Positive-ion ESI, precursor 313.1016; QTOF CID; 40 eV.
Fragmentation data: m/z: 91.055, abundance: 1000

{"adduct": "[M+H]+", "formula": "C17H16N2O2S", "smiles": "COc1cccc(Cc2nnc(SCc3ccccc3)o2)c1"}
